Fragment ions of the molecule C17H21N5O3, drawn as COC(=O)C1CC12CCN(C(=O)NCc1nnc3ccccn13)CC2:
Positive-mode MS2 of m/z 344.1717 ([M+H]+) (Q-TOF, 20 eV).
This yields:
peak_mz, norm. int., ion
132.0563, 8, C7H6N3+
170.1182, 55, C9H16NO2+
175.0622, 100, C8H7N4O+
344.1731, 25, C17H22N5O3+
Collision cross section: 175.2
